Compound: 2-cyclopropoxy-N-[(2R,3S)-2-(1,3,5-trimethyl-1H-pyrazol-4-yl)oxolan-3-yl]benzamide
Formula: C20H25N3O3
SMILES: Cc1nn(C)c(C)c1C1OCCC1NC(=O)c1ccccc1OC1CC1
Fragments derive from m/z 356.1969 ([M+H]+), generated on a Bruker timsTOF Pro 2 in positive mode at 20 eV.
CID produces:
117.0706 (4), 126.0921 (8), 133.0295 (10), 133.0660 (15), 161.0606 (69), 178.1349 (18), 179.1187 (4), 246.1130 (100), 356.1977 (40)
